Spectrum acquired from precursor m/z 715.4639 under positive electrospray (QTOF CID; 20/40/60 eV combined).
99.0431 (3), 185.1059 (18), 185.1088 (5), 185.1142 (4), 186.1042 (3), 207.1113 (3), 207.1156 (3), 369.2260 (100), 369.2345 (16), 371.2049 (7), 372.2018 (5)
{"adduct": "[2M+Na]+", "formula": "C19H30N4O2", "groups": "tertiary amine; urea; pyridine; morpholine; pyrrolidine", "smiles": "c1ccc(C)nc1C1CCCN1C(=O)NCCN1CCOC(C)(C)C1"}
